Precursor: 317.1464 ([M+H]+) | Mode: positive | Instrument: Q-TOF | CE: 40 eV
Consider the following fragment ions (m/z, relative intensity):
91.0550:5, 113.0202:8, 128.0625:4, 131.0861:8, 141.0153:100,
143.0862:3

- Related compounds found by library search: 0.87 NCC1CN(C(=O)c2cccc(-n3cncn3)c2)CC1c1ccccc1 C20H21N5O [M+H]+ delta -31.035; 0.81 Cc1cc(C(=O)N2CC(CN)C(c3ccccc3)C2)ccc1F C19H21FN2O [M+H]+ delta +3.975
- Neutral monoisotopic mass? 316.1387
- State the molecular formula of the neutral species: C18H18F2N2O
- Assign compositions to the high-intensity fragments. 141.0153 C7H3F2O+, 131.0861 C10H11+, 128.0625 C10H8+, 113.0202 C6H3F2+
- Anyone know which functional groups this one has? amide; primary amine; benzene ring; pyrrolidine; aryl fluoride
- Known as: 1-[(3R,4R)-1-(2,5-difluorobenzoyl)-4-phenylpyrrolidin-3-yl]methanamine
- Resolved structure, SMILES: NCC1CN(C(=O)c2cc(F)ccc2F)CC1c1ccccc1
